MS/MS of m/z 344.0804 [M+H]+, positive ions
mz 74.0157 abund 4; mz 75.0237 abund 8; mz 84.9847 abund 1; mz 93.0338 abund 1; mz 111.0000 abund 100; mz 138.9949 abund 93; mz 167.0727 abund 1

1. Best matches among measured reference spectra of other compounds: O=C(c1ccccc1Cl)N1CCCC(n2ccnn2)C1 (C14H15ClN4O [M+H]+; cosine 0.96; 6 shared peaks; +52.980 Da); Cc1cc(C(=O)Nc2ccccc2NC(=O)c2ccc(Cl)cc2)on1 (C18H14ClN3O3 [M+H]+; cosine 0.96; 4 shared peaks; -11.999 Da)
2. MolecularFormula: C17H14ClN3O3
3. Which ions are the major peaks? 138.9949 C7H4ClO+, 111.0000 C6H4Cl+, 75.0237 C6H3+, 74.0157 C6H2+
4. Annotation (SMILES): Cc1noc(COc2ccc(NC(=O)c3ccccc3Cl)cc2)n1
5. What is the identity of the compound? 2-chloro-N-{4-[(3-methyl-1,2,4-oxadiazol-5-yl)methoxy]phenyl}benzamide
6. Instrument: Bruker timsTOF Pro 2
7. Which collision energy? 60 eV
8. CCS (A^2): 181.8
